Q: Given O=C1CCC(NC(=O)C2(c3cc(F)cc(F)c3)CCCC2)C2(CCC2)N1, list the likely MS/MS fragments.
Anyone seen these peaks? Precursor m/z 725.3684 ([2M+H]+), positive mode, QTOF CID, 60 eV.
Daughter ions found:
abundant, >30%:
138.092 [C8H12NO+],155.118 [C8H15N2O+],181.083 [C11H11F2+]
less abundant, 5-30%:
127.035 [C7H5F2+],137.108 [C8H13N2+]
CCS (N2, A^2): 264.6
